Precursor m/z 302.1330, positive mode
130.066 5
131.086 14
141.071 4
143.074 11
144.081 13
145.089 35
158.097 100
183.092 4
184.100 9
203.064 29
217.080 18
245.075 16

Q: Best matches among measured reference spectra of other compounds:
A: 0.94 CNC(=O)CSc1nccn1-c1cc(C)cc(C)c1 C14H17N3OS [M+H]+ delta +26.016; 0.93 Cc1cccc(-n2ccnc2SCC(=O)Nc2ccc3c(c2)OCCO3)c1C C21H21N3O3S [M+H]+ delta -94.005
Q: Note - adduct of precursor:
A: [M+H]+
Q: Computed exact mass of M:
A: 301.1249
Q: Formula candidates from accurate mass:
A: C13H17F6N (-2.6 ppm), C16H19N3OS (+2.8 ppm), C18H17F2NO (-7.0 ppm), C8H18ClF2N7O (+9.2 ppm), C13H15N7O2 (-10.0 ppm); 32 CHNOPSFCl formulas within 10 ppm
Q: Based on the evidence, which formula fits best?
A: C16H19N3OS
Q: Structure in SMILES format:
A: Cc1cc(C)cc(-n2ccnc2SCC(=O)NC2CC2)c1
Q: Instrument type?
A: Bruker timsTOF Pro 2
Q: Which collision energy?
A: 40 eV
Q: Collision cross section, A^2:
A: 176.8
